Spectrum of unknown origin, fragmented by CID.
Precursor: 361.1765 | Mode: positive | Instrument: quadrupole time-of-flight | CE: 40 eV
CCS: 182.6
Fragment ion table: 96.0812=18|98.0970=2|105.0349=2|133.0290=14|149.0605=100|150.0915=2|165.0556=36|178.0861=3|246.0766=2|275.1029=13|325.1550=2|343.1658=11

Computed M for [M+H]+: 361.1765 - 1.0073 = 360.1692
Considering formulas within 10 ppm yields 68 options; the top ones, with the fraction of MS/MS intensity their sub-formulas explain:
C12H24N8O3S 0.0 ppm, 94%
C19H24N2O5 +1.9 ppm, 99%
C17H26F2N2O2S +2.5 ppm, 94%
C13H25N6O4P +4.8 ppm, 100%
C17H21FN6O2 -4.9 ppm, 93%
Rather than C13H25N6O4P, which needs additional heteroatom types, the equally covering C19H24N2O5 is selected (+1.9 ppm, RDBE 9).
Key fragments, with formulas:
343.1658 C19H23N2O4+, loss of water (H2O)
275.1029 C14H15N2O4+, loss of C5H10O
165.0556 C9H9O3+, loss of C10H16N2O2
149.0605 C9H9O2+, loss of C10H16N2O3
133.0290 C8H5O2+, loss of C11H20N2O3
96.0812 C6H10N+, loss of C13H15NO5
Observed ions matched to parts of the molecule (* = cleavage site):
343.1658 *C(=O)c1cc(CNC(=O)C2CC(=O)N(C3CCCC3)C2)ccc1OC
275.1029 *C(=O)c1cc(CNC(=O)C2CC(=O)N(*)C2)ccc1OC
165.0556 *Cc1ccc(OC)c(C(=O)O)c1
149.0605 *Cc1ccc(OC)c(C(*)=O)c1
Everything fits COc1ccc(CNC(=O)C2CC(=O)N(C3CCCC3)C2)cc1C(=O)O, a C19H24N2O5 molecule.
